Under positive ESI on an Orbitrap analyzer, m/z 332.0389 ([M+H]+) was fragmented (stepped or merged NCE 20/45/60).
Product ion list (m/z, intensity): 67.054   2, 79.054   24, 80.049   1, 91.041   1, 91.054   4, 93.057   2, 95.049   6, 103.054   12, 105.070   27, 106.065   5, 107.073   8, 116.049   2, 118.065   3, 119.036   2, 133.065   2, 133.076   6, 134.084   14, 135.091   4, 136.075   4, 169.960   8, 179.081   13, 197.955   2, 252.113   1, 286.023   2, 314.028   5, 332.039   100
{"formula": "C15H14BrN3O", "groups": "amide; benzene ring; aryl bromide", "name": "N-(2-bromophenyl)-5,6,7,8-tetrahydrocinnoline-3-carboxamide", "smiles": "O=C(Nc1ccccc1Br)c1cc2c(nn1)CCCC2"}
